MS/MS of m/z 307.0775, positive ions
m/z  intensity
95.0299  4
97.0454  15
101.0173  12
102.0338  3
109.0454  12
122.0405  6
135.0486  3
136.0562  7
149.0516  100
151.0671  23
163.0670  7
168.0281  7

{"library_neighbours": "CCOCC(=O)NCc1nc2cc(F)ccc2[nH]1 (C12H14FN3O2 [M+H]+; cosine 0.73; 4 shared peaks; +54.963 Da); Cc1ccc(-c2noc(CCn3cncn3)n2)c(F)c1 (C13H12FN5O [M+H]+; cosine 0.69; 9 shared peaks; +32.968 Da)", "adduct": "[M+H]+", "candidate_formulas": "C12H11FN6OS (+1.0 ppm), C14H15ClN4S (-1.2 ppm), C9H18ClF2N2O3P (-3.1 ppm), C12H6N10O (-7.8 ppm); 70 CHNOPSFCl formulas within 10 ppm", "formula": "C12H11FN6OS", "fragments": "151.0671 C8H8FN2+; 149.0516 C8H6FN2+; 97.0454 C6H6F+", "diagnostic_ions": "109.0454 = fluorobenzyl", "smiles": "Cc1ccc(-c2noc(CSc3nnnn3C)n2)cc1F", "name": "5-({[3-(3-fluoro-4-methylphenyl)-1,2,4-oxadiazol-5-yl]methyl}sulfanyl)-1-methyl-1H-1,2,3,4-tetrazole", "instrument": "Bruker timsTOF Pro 2", "collision_energy": "40 eV", "ccs": "167.3"}
